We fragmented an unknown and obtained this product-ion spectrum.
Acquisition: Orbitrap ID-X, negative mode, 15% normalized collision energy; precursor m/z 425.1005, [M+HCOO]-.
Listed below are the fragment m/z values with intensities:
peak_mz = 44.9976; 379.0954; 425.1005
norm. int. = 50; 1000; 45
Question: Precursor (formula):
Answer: C20H22ClO8-
Question: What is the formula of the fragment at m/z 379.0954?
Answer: C19H20ClO6-
Question: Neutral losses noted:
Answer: CH2O2 (formic acid from the adduct) to 379.0954
Question: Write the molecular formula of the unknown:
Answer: C19H21ClO6
Question: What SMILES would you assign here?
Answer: OCC1OC(c2ccc(Cl)c(Cc3ccc(O)cc3)c2)C(O)C(O)C1O
